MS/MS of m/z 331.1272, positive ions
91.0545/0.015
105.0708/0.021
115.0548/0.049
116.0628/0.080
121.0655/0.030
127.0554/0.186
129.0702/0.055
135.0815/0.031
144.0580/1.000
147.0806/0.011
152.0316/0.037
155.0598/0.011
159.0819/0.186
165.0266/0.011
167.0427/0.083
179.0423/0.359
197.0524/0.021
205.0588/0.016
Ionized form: [M+H]+
Formulas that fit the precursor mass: C10H21ClF2N6S (-1.7 ppm), C18H16F2N2O2 (+5.9 ppm), C14H23N2O3PS (+9.8 ppm); 67 CHNOPSFCl formulas within 10 ppm
Which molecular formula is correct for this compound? C18H16F2N2O2
Formula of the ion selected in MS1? C18H17F2N2O2+
Groups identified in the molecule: alcohol; methoxy; aniline nitrogen; nitrile; benzene ring; pyrrolidine; aryl fluoride
2D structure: COc1cccc(C2CC(O)CN2c2c(F)cc(C#N)cc2F)c1
MS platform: Bruker timsTOF Pro 2
Energy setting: 40 eV
CCS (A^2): 172.9
